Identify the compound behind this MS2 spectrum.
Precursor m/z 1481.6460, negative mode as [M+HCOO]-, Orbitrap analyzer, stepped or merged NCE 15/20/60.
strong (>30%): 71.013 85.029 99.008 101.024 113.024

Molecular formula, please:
C67H104O33
Any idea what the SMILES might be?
C1(OC2OC(COC(C)=O)C(OC(C)=O)C(OC(C)=O)C2OC(C)=O)C(O)COC(OC2C(O)C(C)(C)CC3C4=CCC5C6(C)CCC(OC7OC(C(=O)O)C(O)C(O)C7OC7OC(CO)C(O)C(O)C7OC7OC(CO)C(O)C(O)C7O)C(C)(CO)C6CCC5(C)C4(C)CCC32C)C1O
Compound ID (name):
soyasaponin Ab
